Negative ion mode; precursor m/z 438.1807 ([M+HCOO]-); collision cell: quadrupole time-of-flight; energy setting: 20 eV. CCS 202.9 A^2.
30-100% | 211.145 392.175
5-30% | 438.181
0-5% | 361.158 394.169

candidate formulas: C20H28ClN3O3 (+1.5 ppm), C19H33Cl2NO3 (-3.2 ppm), C17H27F3N3O2P (+8.1 ppm), C12H29ClFN5O6 (+8.8 ppm); 82 CHNOPSFCl formulas within 10 ppm
formula: C20H28ClN3O3
precursor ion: C21H29ClN3O5-
fragments: 392.175 C20H27ClN3O3-; 211.145 C11H19N2O2-
smiles: CC(=O)N1CCN(C(=O)NCCc2cccc(Cl)c2)CCC12CCOCC2
